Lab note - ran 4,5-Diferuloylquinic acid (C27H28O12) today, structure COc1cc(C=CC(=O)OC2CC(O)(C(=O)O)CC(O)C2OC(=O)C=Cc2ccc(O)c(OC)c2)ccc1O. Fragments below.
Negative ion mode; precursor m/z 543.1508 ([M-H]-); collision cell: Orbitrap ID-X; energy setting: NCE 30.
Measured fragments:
mz,intensity,formula
134.037,2,C8H6O2-
137.024,14,C7H5O3-
155.035,7,C7H7O4-
173.045,100,C7H9O5-
191.055,2,C7H11O6-
193.050,41,C10H9O4-
349.090,6,
367.100,9,
